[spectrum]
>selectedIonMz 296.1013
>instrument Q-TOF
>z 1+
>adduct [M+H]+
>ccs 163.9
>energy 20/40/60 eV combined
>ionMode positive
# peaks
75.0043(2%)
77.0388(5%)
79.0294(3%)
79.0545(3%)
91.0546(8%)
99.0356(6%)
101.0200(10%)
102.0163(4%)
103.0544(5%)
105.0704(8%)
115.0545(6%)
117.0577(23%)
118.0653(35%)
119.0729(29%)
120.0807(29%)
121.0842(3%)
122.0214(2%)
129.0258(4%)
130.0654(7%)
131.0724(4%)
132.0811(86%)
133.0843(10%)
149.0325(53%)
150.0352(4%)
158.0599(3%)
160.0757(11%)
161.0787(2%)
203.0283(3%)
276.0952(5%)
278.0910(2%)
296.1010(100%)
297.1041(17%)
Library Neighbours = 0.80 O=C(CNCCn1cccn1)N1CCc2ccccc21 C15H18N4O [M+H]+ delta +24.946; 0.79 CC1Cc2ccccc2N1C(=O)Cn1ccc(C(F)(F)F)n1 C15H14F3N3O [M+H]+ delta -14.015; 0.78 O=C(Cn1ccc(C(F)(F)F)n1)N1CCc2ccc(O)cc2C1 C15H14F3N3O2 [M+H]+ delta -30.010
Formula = C14H12F3N3O
Precursor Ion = C14H13F3N3O+
Diagnostic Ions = 91.0546 = benzyl/tropylium
Smiles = O=C(Cn1ccc(C(F)(F)F)n1)N1CCc2ccccc21
Name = 1-(2,3-dihydro-1H-indol-1-yl)-2-[3-(trifluoromethyl)-1H-pyrazol-1-yl]ethan-1-one
